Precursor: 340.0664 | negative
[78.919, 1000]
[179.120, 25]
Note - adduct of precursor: [M-H]-
What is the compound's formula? C14H20BrN3O2
Which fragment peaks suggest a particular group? 78.919 = bromide
Identify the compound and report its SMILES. Cn1cc(Br)c(NC(=O)N2CCCCCCC2)cc1=O
Instrument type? Bruker timsTOF Pro 2
Energy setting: 60 eV
CCS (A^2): 173.3
